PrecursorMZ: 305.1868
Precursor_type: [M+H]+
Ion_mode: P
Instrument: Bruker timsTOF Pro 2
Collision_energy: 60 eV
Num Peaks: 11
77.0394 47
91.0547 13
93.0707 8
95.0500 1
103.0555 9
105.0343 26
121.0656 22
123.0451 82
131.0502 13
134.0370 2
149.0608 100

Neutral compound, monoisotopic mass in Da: 304.1787. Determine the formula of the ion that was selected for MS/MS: C17H25N2O3+. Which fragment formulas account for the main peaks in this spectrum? 149.0608 C9H9O2+, 123.0451 C7H7O2+, 77.0394 C6H5+. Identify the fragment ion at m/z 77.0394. C6H5+. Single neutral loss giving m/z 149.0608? C8H16N2O. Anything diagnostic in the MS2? 91.0547 = benzyl/tropylium; 77.0394 = phenyl. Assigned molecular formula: C17H24N2O3. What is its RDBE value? 7. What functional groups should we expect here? secondary amine, tertiary amine, benzene ring, morpholine. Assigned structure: c1cc2c(cc1CNCC1CN(C3CC3)CCO1)OCCO2.
